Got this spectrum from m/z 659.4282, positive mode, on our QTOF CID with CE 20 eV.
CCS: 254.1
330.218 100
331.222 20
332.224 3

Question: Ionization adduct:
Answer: [2M+H]+
Question: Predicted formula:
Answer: C19H27N3O2
Question: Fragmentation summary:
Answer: 330.218 C19H28N3O2+
